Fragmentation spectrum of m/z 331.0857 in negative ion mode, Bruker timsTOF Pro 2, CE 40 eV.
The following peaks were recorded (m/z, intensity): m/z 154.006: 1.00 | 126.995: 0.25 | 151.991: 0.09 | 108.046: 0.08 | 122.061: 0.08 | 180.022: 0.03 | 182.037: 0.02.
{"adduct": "[M-H]-", "formula": "C17H17ClN2O3", "smiles": "c12c(Cl)cccc1C(NC(=O)Cn1cccc(C)c1=O)CCO2"}
